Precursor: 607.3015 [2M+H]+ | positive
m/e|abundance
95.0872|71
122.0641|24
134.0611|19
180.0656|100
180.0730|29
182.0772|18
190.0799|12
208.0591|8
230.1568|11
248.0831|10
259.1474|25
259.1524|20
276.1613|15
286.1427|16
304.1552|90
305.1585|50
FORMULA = C17H21NO4
GROUPS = carboxylic acid; amide; benzene ring
SMILES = Cc1cc(OCC(=O)O)ccc1NC(=O)C1CCC=CCC1
INSTRUMENT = Bruker timsTOF Pro 2
COLLISION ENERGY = 60 eV
CCS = 242.1
